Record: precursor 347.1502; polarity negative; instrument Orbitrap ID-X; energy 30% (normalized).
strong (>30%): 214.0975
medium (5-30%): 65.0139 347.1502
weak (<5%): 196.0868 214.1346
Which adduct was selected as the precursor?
[M-H]-
Neutral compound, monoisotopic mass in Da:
348.1586
What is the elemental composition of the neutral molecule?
C20H20N4O2
Canonical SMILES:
Cc1ccccc1NC(=O)c1cc(C(=O)Nc2ccccc2C)n(C)n1
